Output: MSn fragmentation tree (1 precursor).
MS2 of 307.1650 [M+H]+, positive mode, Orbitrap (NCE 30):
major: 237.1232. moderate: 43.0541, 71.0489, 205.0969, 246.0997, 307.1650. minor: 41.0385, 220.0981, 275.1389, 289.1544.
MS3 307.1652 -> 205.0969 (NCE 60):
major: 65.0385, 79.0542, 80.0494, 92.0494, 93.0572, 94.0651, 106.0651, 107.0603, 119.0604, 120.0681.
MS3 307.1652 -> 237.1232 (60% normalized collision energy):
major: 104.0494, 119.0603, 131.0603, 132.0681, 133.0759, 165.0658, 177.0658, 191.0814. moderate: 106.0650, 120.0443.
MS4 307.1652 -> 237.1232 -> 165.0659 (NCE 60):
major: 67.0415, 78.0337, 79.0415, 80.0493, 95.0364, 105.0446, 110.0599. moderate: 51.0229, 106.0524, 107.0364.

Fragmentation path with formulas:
C16H23N2O4+ -(C5H10O2)-> C11H13N2O2+
C16H23N2O4+ -(C4H6O)-> C12H17N2O3+ -(C4H8O)-> C8H9N2O2+
{"formula": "C16H22N2O4", "smiles": "CCCC(=O)Nc1cc(C(=O)OC)ccc1N1CCOCC1", "name": "methyl 3-(butyrylamino)-4-(4-morpholinyl)benzoate"}
